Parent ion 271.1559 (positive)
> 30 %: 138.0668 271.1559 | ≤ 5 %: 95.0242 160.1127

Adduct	[M+H]+
Candidate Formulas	C7H20ClFN8 (+1.0 ppm), C15H18N4O (+2.1 ppm), C15H26S2 (+3.8 ppm), C7H22N6O3S (+4.5 ppm); 15 CHNOPSFCl formulas within 10 ppm
Formula	C15H18N4O
Fragments	138.0668 C6H8N3O+
Groups	amide; tertiary amine; benzene ring; pyrazole
Smiles	O=C(NCCN1CCc2ccccc2C1)c1cc[nH]n1
Name	N-[2-(1,2,3,4-tetrahydroisoquinolin-2-yl)ethyl]-1H-pyrazole-3-carboxamide
Instrument	Bruker timsTOF Pro 2
Collision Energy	20 eV
Ccs	163.3
